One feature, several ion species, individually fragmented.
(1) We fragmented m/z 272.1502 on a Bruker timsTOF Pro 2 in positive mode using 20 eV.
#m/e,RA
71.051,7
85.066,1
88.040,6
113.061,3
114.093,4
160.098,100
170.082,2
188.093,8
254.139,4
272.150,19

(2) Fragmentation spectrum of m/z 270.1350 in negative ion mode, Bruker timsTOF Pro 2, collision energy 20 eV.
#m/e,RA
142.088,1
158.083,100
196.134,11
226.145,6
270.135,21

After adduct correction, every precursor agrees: 271.1429 from 272.1502 as [M+H]+, 271.1423 from 270.1350 as [M-H]-.
1. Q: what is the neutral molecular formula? C13H21NO5
2. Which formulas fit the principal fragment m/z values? from the [M-H]- precursor, 226.145 C12H20NO3-, 196.134 C11H18NO2-, 158.083 C7H12NO3-
3. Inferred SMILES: O=C(O)CN(C(=O)CC1CCCO1)C1CCOCC1
